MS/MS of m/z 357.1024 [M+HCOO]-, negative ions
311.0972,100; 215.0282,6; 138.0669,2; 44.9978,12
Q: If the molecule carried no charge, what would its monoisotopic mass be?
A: 312.1045
Q: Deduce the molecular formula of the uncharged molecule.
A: C16H16N4OS
Q: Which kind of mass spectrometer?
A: Orbitrap ID-X
Q: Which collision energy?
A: NCE 20%
